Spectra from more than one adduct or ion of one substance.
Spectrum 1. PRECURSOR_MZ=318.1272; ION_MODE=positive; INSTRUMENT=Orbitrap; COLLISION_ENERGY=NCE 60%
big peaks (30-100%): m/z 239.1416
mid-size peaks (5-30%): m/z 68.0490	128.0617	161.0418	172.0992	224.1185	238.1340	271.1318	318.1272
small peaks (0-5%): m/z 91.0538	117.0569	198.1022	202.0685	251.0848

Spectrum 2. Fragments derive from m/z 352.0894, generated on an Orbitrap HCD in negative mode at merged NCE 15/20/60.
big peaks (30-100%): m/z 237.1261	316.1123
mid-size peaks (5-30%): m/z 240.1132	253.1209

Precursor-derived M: 317.1199 from 318.1272 as [M+H]+, 317.1200 from 352.0894 as [M+Cl]-.
1. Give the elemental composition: C16H19N3O2S
2. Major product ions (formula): from the [M+Cl]- precursor, 316.1123 C16H18N3O2S-; 237.1261 C15H15N3-
3. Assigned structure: CCc1cc(Nc2ccc(S(C)(=O)=O)cc2)nc(C2CC2)n1
4. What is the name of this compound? 2-cyclopropyl-6-ethyl-N-(4-methanesulfonylphenyl)pyrimidin-4-amine
